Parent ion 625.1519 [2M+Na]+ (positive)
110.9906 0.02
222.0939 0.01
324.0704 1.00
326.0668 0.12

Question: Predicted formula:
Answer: C13H19NO3S2
Question: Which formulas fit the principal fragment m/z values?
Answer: 324.0704 C13H19NNaO3S2+
Question: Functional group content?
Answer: amide, sulfone, thiophene
Question: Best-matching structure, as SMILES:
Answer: CN(C(=O)c1ccsc1)C1CCCCC1S(C)(=O)=O
Question: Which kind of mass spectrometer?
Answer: Bruker timsTOF Pro 2
Question: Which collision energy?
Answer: 20/40/60 eV combined
Question: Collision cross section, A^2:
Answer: 235.0
